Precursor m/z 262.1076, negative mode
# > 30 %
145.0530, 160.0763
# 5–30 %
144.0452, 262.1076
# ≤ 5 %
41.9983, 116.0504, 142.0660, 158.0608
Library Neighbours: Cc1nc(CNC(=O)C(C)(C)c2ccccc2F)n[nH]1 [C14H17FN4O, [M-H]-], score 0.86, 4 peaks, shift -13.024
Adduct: [M-H]-
Neutral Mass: 263.1158
Candidate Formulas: C9H18ClN5O2 (-0.1 ppm), C9H17F4NO3 (+1.6 ppm), C15H18FNS (+1.8 ppm), C5H16F3N7S (+3.3 ppm), C14H17NO4 (-3.4 ppm); 8 CHNOPSFCl formulas within 5 ppm
Formula: C14H17NO4
Precursor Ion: C14H16NO4-
Diagnostic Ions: 41.9983 = cyanate
Groups: carboxylic acid; lactam; alcohol; benzene ring
Smiles: CC(O)(CN1C(=O)C(C)(C)c2ccccc21)C(=O)O
Instrument: Orbitrap ID-X, MSn scans merged into one pseudo-MS2
Collision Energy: stepped or merged NCE 20/30/40/60
